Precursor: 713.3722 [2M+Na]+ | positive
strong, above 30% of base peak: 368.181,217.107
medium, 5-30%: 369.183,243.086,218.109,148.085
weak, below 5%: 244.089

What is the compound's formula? C16H23N7O2
Major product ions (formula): 368.181 C16H23N7NaO2+; 243.086 C10H12N4NaO2+; 217.107 C9H14N4NaO+
In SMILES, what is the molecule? c1cc(N2CCCC(NC(=O)Nc3ccn(C(C)C)n3)C2=O)nn1C
Which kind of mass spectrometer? Bruker timsTOF Pro 2
CE: 60 eV
CCS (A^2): 257.5
